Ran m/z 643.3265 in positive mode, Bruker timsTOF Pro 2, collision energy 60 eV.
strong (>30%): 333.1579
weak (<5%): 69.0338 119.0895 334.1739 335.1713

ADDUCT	[2M+Na]+
NEUTRAL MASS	310.1681
FORMULA	C19H22N2O2
FRAGMENTS	333.1579 C19H22N2NaO2+
RDBE	10
SMILES	N(CC1CCOC1c1ccccc1)C(=O)c1cccn1C1CC1
NAME	1-cyclopropyl-N-{[(2S,3R)-2-phenyloxolan-3-yl]methyl}-1H-pyrrole-2-carboxamide
